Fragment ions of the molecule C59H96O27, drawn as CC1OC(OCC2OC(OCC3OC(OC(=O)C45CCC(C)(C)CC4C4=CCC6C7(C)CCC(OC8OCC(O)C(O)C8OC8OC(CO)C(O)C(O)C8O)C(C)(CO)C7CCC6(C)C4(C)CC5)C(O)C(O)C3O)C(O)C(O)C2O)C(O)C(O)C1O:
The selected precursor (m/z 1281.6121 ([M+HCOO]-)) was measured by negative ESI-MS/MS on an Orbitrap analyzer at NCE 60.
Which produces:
moz 71.0131 | I 94
moz 89.0241 | I 53
moz 101.0242 | I 100
